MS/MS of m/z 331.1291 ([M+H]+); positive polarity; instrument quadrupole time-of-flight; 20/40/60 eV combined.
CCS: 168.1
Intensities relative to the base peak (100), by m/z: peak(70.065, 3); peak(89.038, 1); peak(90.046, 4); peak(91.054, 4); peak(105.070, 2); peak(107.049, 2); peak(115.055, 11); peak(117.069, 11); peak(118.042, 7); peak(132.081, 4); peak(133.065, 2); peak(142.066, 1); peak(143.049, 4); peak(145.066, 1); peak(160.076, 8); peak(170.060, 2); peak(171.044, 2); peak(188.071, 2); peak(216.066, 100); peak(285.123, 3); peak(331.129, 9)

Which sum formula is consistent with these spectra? C17H18N2O5
What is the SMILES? O=C1CC(Cc2ccc(C(=O)N3CCCC3C(=O)O)cc2)C(=O)N1
